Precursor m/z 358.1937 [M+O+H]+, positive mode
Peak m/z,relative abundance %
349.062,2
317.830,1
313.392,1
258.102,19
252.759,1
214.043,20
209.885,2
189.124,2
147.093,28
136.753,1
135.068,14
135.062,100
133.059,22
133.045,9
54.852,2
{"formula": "C20H24FN3O", "fragments": "135.068 C8H9NO+; 135.062 C9H8F+; 133.045 C9H6F+", "smiles": "Cn1ccnc1CC1CCCN(C(=O)C2(c3ccc(F)cc3)CC2)C1", "instrument": "Bruker timsTOF Pro 2", "collision_energy": "40 eV", "ccs": "183.1"}
